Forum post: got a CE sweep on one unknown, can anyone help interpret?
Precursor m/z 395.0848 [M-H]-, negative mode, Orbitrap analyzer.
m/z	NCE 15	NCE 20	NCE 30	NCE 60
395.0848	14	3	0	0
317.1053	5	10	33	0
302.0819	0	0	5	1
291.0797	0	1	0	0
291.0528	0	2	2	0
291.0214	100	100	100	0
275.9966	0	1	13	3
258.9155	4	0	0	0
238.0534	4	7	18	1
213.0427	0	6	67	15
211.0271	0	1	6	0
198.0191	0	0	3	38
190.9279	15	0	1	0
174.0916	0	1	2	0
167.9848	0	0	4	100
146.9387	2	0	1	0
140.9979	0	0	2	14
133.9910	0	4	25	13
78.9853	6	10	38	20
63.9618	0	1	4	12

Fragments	317.1053 C17H18ClN2O2-, 291.0214 C10H12ClN2O4S-, 275.9966 C9H9ClN2O4S-, 238.0534 C11H12NO3S-, 213.0427 C9H10ClN2O2-, 133.9910 C3H4NO3S-, 78.9853 CH3O2S-, 63.9618 O2S-
Formula	C18H21ClN2O4S
Name	N-(3-chloro-4-methoxyphenyl)-2-[(methylsulfonyl)(2-phenylethyl)amino]acetamide
Smiles	COc1ccc(NC(=O)CN(CCc2ccccc2)S(C)(=O)=O)cc1Cl
